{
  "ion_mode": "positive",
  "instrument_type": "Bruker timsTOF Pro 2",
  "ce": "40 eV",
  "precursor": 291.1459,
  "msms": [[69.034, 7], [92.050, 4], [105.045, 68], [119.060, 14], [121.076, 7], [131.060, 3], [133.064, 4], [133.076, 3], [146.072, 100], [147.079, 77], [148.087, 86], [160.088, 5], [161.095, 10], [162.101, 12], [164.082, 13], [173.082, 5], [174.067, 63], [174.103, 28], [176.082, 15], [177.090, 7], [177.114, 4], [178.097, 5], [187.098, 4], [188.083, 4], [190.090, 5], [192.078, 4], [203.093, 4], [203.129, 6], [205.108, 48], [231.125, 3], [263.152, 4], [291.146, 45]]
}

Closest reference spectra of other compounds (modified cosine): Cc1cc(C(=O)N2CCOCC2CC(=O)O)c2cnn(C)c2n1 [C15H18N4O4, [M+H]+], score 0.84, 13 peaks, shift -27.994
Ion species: [M+H]+
Formula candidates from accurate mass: C14H18N4O3 (+2.5 ppm), C8H19N8O2P (+6.1 ppm), C9H18F4N4O2 (+7.0 ppm), C13H22O7 (+7.1 ppm), C9H16F2N8O (-10.0 ppm); 19 CHNOPSFCl formulas within 10 ppm
Proposed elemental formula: C14H18N4O3
Write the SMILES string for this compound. Cc1cc(C(=O)N(C)C2COCC2O)c2cnn(C)c2n1
